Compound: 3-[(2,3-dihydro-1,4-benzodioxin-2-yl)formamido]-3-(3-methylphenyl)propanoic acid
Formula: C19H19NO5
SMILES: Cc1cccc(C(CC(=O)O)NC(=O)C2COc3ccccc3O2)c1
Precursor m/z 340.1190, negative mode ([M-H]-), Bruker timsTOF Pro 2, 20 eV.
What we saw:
{"ions": [
  {"mz": 108.045, "intensity": 9},
  {"mz": 109.029, "intensity": 4},
  {"mz": 117.070, "intensity": 3},
  {"mz": 118.029, "intensity": 5},
  {"mz": 135.045, "intensity": 2},
  {"mz": 150.055, "intensity": 6},
  {"mz": 161.061, "intensity": 4},
  {"mz": 178.051, "intensity": 46},
  {"mz": 178.088, "intensity": 100},
  {"mz": 340.119, "intensity": 22}
]}
